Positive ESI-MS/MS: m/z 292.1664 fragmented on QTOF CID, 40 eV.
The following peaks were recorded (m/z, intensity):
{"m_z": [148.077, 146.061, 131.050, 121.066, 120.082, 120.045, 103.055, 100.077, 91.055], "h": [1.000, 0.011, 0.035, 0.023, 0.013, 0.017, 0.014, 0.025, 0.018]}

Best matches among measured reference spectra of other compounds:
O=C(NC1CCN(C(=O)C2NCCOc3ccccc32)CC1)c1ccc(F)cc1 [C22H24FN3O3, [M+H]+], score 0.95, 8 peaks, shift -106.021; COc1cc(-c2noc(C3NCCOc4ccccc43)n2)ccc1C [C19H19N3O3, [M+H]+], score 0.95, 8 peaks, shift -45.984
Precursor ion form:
[M+H]+
Candidate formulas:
C8H21N9OS (+0.5 ppm), C15H21N3O3 (+2.9 ppm), C9H22N7O2P (+6.4 ppm); 15 CHNOPSFCl formulas within 10 ppm
Provide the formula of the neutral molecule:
C15H21N3O3
Output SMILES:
CC(C)(CNC(=O)C1NCCOc2ccccc21)C(N)=O
